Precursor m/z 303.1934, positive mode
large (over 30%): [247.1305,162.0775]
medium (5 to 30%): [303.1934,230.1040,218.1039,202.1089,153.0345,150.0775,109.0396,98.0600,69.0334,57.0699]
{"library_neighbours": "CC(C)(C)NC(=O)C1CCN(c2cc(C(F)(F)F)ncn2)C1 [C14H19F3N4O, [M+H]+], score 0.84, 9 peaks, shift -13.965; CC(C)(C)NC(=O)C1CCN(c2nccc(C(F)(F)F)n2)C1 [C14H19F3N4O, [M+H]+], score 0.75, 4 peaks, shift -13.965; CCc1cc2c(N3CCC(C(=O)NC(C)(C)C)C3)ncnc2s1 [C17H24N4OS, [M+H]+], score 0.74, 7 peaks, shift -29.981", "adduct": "[M+H]+", "candidate_formulas": "C17H25F3O (+1.2 ppm), C15H22N6O (+2.0 ppm), C13H27N4O2P (-3.4 ppm), C15H30N2S2 (+3.6 ppm), C14H27ClN4O (-4.0 ppm); 8 CHNOPSFCl formulas within 5 ppm", "formula": "C15H22N6O", "precursor_ion": "C15H23N6O+", "smiles": "Cc1cc(N2CCC(C(=O)NC(C)(C)C)C2)n2ncnc2n1", "instrument": "Orbitrap ID-X", "collision_energy": "NCE 60"}
